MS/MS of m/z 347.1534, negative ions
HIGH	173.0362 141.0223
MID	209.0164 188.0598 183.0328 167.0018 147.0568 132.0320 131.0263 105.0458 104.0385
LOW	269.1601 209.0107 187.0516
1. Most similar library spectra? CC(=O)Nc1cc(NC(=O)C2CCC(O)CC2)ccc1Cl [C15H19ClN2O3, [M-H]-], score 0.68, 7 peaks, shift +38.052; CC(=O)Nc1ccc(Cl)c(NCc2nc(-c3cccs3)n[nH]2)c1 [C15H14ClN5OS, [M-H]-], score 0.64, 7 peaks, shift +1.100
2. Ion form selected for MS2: [M-H]-
3. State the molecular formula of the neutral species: C19H25ClN2O2
4. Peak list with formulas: 173.0362 C9H5N2O2-; 167.0018 C7H4ClN2O-; 147.0568 C8H7N2O-; 141.0223 C6H6ClN2-; 104.0385 C6H4N2-
5. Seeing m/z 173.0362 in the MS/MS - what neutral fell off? C10H19Cl
6. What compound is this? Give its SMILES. CC(=O)Nc1cc(NC(=O)CC(C2CCC2)C2CCC2)ccc1Cl
7. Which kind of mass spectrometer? Bruker timsTOF Pro 2
8. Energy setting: 60 eV
9. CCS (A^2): 190.3
